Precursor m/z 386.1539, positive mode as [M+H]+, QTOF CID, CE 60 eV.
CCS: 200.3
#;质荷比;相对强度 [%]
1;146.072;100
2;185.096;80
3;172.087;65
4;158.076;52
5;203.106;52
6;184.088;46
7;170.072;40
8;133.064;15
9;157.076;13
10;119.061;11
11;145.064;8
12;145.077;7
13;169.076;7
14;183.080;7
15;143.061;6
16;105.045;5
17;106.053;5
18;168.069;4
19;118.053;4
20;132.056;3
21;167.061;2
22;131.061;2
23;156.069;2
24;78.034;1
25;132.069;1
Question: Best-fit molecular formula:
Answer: C20H23N3O3S
Question: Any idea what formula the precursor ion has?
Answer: C20H24N3O3S+
Question: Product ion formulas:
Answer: 184.088 C11H10N3+; 172.087 C10H10N3+; 146.072 C8H8N3+
Question: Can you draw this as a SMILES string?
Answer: Cc1cc(C)c(S(=O)(=O)Nc2ccc3[nH]c(C4CCCO4)nc3c2)c(C)c1
